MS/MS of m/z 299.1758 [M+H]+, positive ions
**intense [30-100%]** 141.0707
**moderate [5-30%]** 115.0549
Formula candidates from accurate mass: C9H24FN6O2P (+1.0 ppm), C18H22N2O2 (+1.3 ppm), C13H22F4N2O (+5.7 ppm), C11H19FN8O (+6.5 ppm), C12H27ClN2O4 (+8.7 ppm); 25 CHNOPSFCl formulas within 10 ppm. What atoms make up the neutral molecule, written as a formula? C18H22N2O2. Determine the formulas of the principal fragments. 141.0707 C11H9+. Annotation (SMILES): COCC1(C(N)=O)CCCN1Cc1cccc2ccccc12. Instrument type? Bruker timsTOF Pro 2. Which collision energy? 40 eV. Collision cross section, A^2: 169.1.
